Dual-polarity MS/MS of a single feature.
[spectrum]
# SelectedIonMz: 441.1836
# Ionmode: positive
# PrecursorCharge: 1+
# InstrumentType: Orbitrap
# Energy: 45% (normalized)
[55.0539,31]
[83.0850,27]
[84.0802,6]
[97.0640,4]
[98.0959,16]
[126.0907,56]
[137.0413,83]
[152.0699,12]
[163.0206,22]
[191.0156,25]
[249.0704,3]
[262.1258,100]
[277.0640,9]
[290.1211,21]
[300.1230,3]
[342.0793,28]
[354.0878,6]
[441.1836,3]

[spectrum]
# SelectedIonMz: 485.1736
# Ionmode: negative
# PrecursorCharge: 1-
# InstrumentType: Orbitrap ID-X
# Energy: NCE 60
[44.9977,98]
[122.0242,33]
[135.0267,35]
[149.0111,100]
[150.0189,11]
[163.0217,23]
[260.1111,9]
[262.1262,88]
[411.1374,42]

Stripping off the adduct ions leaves 440.1763 from 441.1836 as [M+H]+, 440.1754 from 485.1736 as [M+HCOO]-.
FORMULA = C24H28N2O4S
FRAGMENTS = from the [M+HCOO]- precursor, 411.1374 C22H23N2O4S-, 262.1262 C15H20NOS-, 149.0111 C7H3NO3-, 135.0267 C8H7S-, 122.0242 C6H4NO2-
SMILES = CC1CCN(C(=O)c2cc3c(s2)CCC(C(=O)Nc2ccc4c(c2)OCCO4)C3)CC1
